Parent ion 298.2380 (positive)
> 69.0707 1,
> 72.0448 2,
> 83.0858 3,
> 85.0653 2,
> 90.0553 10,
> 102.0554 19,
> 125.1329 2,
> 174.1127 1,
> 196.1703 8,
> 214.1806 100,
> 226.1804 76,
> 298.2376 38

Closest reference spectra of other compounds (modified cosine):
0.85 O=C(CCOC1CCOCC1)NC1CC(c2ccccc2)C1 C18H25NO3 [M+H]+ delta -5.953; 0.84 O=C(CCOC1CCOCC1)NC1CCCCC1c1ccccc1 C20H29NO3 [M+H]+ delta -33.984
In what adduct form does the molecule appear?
[M+H]+
Based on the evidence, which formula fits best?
C17H31NO3
Identify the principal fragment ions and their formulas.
226.1804 C13H24NO2+; 214.1806 C12H24NO2+; 196.1703 C12H22NO+; 102.0554 C4H8NO2+; 90.0553 C3H8NO2+; 83.0858 C6H11+
Top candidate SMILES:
CC1CCCC(C(C)NC(=O)CCOC2CCOCC2)C1
Which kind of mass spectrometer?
Bruker timsTOF Pro 2
CE:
stepped 20/40/60 eV
Collision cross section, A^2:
182.2
